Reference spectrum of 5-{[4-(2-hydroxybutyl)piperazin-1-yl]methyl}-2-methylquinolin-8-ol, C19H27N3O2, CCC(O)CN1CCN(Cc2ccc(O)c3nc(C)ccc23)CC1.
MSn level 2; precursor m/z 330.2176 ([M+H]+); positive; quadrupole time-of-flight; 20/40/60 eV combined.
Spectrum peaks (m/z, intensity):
- high [30-100%]: 172.077 [C11H10NO+]
- mid [5-30%]: 144.081 [C10H10N+], 159.150 [C8H19N2O+]
- low [0-5%]: 174.092 [C11H12NO+]
